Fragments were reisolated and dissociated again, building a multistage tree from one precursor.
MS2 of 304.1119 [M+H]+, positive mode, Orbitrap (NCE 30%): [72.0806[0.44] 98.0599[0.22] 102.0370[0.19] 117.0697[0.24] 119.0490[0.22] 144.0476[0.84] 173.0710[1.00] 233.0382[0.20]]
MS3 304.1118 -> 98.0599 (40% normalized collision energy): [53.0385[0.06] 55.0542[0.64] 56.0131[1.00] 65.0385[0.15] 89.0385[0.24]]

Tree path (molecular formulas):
C15H18N3O2S+ -(C10H10N2OS)-> C5H8NO+
Formula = C15H17N3O2S
Smiles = Cc1cccc(-c2nnc(SCC(=O)N3CCCC3)o2)c1
